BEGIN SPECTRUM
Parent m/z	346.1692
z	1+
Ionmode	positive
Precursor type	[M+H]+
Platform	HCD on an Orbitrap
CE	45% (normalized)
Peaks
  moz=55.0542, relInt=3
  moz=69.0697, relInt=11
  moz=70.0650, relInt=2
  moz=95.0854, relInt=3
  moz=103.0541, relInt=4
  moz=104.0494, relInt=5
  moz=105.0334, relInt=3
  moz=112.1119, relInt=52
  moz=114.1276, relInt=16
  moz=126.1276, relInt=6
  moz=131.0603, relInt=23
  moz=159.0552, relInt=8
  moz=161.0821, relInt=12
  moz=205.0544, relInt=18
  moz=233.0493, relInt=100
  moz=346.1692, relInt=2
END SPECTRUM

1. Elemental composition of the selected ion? C17H24N5OS+
2. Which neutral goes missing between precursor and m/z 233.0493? C7H15N
3. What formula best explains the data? C17H23N5OS
4. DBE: 9
5. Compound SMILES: CC1CCCC(C)N1C(=O)CSc1nnc(-c2ccccc2)n1N
